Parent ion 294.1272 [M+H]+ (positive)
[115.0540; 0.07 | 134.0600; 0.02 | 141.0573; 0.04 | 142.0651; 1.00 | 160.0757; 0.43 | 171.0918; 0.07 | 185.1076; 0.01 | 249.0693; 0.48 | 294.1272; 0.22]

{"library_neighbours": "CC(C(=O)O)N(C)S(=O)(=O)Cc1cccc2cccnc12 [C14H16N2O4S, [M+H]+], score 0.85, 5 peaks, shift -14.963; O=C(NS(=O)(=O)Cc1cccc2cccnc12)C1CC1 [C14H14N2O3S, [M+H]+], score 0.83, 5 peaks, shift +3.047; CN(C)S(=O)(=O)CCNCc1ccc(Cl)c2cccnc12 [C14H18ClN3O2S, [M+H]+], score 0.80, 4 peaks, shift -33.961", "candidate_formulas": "C8H18F3N3O5 (+0.2 ppm), C14H19N3O2S (+0.4 ppm), C14H16F5N (-1.3 ppm), C11H17F2N3O4 (+4.1 ppm); 12 CHNOPSFCl formulas within 5 ppm", "formula": "C14H19N3O2S", "fragments": "249.0693 C12H13N2O2S+, 171.0918 C11H11N2+, 142.0651 C10H8N+, 141.0573 C10H7N+", "rdbe": "7", "name": "N,N-dimethyl-2-{[(quinolin-8-yl)methyl]amino}ethane-1-sulfonamide", "smiles": "c1ccnc2c(CNCCS(=O)(=O)N(C)C)cccc12", "instrument": "Orbitrap ID-X", "collision_energy": "merged NCE 20/30/60"}
